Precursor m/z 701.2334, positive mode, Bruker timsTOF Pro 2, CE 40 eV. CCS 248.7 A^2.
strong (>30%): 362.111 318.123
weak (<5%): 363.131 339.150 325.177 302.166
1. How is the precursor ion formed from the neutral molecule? [2M+Na]+
2. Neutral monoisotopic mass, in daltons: 339.1219
3. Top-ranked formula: C18H17N3O4
